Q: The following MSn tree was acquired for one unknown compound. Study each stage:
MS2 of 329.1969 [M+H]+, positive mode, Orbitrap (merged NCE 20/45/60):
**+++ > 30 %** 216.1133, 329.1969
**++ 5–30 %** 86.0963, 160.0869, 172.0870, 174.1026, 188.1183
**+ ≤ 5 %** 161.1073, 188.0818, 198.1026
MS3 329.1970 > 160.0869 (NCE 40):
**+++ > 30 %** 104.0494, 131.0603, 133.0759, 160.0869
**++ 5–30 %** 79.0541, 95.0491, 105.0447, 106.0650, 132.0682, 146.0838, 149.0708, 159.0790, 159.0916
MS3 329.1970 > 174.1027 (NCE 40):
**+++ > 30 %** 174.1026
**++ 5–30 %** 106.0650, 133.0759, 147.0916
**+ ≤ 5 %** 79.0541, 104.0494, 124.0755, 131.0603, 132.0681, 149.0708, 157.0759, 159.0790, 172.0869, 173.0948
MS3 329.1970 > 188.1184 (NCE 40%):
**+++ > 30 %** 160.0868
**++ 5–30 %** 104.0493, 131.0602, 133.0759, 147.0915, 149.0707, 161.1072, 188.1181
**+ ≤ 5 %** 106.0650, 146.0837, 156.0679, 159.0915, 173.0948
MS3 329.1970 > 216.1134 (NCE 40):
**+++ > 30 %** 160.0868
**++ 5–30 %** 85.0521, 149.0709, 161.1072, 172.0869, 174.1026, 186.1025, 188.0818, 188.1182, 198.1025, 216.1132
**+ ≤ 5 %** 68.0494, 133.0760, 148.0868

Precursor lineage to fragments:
C18H25N4O2+ -(C9H15NO2)-> C9H10N3+
C18H25N4O2+ -(C8H13NO2)-> C10H12N3+
C18H25N4O2+ -(C7H11NO2)-> C11H14N3+
C18H25N4O2+ -(C6H11NO)-> C12H14N3O+
Question: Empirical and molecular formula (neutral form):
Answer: C18H24N4O2
Question: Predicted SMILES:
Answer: Cc1cc(C)c(C#N)c(N2CCOC(C(=O)N3CCCCC3)C2)n1
